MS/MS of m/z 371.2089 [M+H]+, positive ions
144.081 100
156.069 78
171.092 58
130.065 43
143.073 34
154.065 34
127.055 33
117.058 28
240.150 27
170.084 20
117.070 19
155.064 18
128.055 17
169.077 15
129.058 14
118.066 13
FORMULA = C20H26N4O3
PRECURSOR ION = C20H27N4O3+
FRAGMENTS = 171.092 C11H11N2+; 156.069 C10H8N2+; 130.065 C9H8N+
SMILES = CCOC(=O)C(N)C(=O)N1Cc2cnn(-c3ccccc3)c2CC(C)(C)C1
NAME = ethyl 2-amino-3-{7,7-dimethyl-1-phenyl-1H,4H,5H,6H,7H,8H-pyrazolo[4,3-c]azepin-5-yl}-3-oxopropanoate
INSTRUMENT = Bruker timsTOF Pro 2
COLLISION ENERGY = 60 eV
CCS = 192.3
